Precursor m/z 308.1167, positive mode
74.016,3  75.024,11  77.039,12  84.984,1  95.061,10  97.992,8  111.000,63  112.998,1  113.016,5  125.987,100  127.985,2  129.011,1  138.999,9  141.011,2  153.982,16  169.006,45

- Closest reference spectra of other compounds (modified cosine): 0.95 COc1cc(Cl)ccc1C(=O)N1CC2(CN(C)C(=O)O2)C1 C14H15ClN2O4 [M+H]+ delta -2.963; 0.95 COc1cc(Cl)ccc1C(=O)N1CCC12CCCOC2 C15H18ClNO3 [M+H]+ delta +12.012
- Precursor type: [M+H]+
- Candidate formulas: C12H21NO6S (+1.5 ppm), C15H18ClN3O2 (+2.2 ppm), C14H18N3O3P (+2.8 ppm), C12H22ClN3O2S (-8.8 ppm); 41 CHNOPSFCl formulas within 10 ppm
- Molecular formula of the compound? C15H18ClN3O2
- Write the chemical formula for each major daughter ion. 169.006 C8H6ClO2+, 111.000 C6H4Cl+, 95.061 C5H7N2+, 77.039 C6H5+, 75.024 C6H3+
- Which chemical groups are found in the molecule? amide, methoxy, benzene ring, pyrazole, aryl chloride
- Structural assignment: COc1cc(Cl)ccc1C(=O)NCCCc1cnn(C)c1
- Instrument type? Bruker timsTOF Pro 2
- Energy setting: 60 eV
- CCS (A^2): 177.2
